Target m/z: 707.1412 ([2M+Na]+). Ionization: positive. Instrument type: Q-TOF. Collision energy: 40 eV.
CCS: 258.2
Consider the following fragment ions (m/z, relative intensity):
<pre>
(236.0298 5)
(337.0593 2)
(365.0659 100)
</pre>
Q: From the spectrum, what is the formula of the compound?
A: C14H13F3N4OS
Q: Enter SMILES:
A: O=C(c1cn(-c2ccccc2C(F)(F)F)nn1)N1CCSCC1
